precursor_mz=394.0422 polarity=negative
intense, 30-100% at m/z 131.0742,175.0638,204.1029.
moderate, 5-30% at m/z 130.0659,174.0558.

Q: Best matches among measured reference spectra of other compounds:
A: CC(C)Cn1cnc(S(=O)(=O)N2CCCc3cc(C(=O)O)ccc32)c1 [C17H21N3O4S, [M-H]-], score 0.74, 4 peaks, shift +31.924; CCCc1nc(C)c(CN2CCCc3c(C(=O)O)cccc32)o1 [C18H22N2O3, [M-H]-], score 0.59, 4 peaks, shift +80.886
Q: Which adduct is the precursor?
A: [M-H]-
Q: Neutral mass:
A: 395.0497
Q: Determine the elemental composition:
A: C17H17NO6S2
Q: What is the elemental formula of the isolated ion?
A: C17H16NO6S2-
Q: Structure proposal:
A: CCOC(=O)c1ccc2c(c1)CCCN2S(=O)(=O)c1cc(C(=O)O)cs1
Q: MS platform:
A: Bruker timsTOF Pro 2
Q: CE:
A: 60 eV
Q: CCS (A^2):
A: 195.2
